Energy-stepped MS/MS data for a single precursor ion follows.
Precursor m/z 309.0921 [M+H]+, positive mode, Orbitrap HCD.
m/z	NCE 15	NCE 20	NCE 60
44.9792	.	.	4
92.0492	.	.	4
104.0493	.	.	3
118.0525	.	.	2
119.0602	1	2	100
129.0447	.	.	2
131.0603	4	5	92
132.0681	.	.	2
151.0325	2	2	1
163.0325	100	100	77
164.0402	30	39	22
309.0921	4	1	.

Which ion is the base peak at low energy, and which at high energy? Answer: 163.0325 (C8H7N2S+) and 119.0602 (C7H7N2+), respectively.
Annotate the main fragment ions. 164.0402 C8H8N2S+; 163.0325 C8H7N2S+; 131.0603 C8H7N2+; 119.0602 C7H7N2+
Molecular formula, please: C15H12N6S
Assigned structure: c1ccc(-n2nnnc2SCc2nc3ccccc3[nH]2)cc1
